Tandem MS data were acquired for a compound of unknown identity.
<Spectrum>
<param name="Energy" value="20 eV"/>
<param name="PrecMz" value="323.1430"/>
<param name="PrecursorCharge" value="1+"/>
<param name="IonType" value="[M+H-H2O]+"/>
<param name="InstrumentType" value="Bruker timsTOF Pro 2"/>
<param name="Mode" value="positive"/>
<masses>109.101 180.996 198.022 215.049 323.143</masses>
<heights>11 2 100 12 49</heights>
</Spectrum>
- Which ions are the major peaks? 198.022 C8H8NO3S+; 109.101 C8H13+
- Chemical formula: C16H24N2O4S
- Candidate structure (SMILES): Cc1c(C(=O)NCC2(O)CCCCCC2)cccc1S(N)(=O)=O
